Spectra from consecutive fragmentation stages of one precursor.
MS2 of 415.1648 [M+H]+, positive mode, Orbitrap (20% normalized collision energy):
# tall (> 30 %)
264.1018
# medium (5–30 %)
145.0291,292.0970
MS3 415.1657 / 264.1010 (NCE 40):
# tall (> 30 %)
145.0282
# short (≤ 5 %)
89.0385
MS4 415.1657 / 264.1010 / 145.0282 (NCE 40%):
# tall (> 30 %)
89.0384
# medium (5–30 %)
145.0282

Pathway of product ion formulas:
C25H23N2O4+, minus C8H9NO2 gives C17H14NO2+, minus C8H9N gives C9H5O2+
formula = C25H22N2O4
smiles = c12ccccc1oc(C(=O)NC(Cc1ccccc1)C(=O)Nc1cccc(OC)c1)c2
name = EiM08-08779
